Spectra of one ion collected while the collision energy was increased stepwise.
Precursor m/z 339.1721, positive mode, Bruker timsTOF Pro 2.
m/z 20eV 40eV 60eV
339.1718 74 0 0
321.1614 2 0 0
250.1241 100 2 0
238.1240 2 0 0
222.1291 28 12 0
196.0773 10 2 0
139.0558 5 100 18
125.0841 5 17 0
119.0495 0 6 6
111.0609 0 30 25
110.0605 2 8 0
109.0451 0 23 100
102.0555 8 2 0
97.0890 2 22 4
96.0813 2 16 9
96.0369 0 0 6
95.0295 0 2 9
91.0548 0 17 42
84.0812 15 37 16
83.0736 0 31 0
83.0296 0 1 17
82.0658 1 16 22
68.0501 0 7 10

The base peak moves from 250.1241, C14H17FNO2+, at the lowest energy to 109.0451, C7H6F+, at the highest.
Question: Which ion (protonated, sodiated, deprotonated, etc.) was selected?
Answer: [M+H]+
Question: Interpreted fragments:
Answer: 250.1241 C14H17FNO2+; 222.1291 C13H17FNO+; 196.0773 C10H11FNO2+; 139.0558 C8H8FO+; 125.0841 C7H11NO+; 111.0609 C7H8F+; 109.0451 C7H6F+; 97.0890 C6H11N+
Question: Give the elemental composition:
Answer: C17H23FN2O4
Question: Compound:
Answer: 2-({1-[2-(2-fluoro-5-methylphenoxy)acetyl]piperidin-4-yl}(methyl)amino)acetic acid
Question: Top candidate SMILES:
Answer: Cc1ccc(F)c(OCC(=O)N2CCC(N(C)CC(=O)O)CC2)c1
